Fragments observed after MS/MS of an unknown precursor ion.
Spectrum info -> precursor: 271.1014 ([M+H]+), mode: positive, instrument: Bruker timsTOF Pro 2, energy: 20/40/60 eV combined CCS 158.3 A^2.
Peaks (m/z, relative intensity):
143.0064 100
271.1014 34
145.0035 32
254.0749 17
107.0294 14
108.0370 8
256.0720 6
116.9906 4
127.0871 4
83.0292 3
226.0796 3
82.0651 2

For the [M+H]+ case the neutral comes to 271.1014 - 1.0073 = 270.0941 Da.
Elemental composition C13H16ClFN2O (+2.2 ppm, RDBE 6), picked from 27 formulas within 10 ppm.
Main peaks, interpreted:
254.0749 C13H14ClFNO+, loss of ammonia (H3N)
143.0064 C7H5ClF+, loss of C6H12N2O
127.0871 C6H11N2O+, loss of C7H6ClF
108.0370 C7H5F+, loss of C6H12ClN2O
107.0294 C7H4F+, loss of C6H13ClN2O
Candidate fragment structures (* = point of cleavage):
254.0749 *C(=O)C1CN(Cc2ccc(Cl)cc2F)CC1C
143.0064 *Cc1ccc(Cl)cc1F
127.0871 *N1CC(C)C(C(N)=O)C1
108.0370 *Cc1ccc(*)cc1F
Correct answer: CC1CN(Cc2ccc(Cl)cc2F)CC1C(N)=O with formula C13H16ClFN2O
